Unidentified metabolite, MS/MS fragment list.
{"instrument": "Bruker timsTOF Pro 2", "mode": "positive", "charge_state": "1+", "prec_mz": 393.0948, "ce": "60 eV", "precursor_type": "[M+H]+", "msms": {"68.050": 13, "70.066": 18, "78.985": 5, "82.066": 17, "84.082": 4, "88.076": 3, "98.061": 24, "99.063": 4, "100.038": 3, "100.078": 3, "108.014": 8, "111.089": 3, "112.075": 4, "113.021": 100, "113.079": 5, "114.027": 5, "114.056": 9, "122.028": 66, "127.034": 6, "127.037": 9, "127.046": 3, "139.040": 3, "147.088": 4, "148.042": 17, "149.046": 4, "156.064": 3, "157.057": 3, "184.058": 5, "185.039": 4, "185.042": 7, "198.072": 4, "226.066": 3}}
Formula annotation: C12H19F3N2O7S. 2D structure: CS(=O)(=O)N(CC(=O)O)CC1CN(C(=O)COCC(F)(F)F)CCO1.
